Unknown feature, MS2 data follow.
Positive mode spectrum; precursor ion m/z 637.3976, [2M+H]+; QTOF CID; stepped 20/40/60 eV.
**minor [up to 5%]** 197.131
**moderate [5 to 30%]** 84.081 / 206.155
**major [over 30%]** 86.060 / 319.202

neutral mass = 318.1943
precursor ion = C36H53N4O6+
fragments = 319.202 C18H27N2O3+; 206.155 C13H20NO+; 86.060 C4H8NO+; 84.081 C5H10N+
diagnostic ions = 84.081 = tetrahydropyridinium (piperidine type)
formula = C18H26N2O3
rdbe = 7
groups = amide; secondary amine; benzene ring; piperidine; morpholine
smiles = c1cc(C)c(OC2CCN(C(=O)C3COCCN3)CC2)c(C)c1
